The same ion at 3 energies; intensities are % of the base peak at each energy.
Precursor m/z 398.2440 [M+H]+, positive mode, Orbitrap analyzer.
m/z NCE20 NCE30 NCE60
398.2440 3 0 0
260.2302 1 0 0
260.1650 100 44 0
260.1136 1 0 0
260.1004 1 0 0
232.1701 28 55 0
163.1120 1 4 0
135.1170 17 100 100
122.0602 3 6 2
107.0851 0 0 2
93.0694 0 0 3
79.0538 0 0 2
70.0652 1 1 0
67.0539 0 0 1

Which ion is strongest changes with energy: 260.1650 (C16H22NO2+) at the low end, 135.1170 (C10H15+) at the high end.
Annotated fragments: 260.1650 C16H22NO2+; 232.1701 C15H22NO+; 135.1170 C10H15+. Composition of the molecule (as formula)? C23H31N3O3. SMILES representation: COc1ccc(CNC(=O)C2CCCN2C(=O)C23CC4CC(CC(C4)C2)C3)cn1.
